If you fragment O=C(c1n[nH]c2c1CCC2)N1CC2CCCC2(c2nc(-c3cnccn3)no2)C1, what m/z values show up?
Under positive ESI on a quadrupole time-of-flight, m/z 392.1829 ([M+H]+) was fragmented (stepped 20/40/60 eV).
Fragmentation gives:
77.0392	4
110.0968	5	C7H12N+
135.0559	100	C7H7N2O+
258.1353	15	C13H16N5O+
392.1844	61	C20H22N7O2+
Collision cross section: 192.5
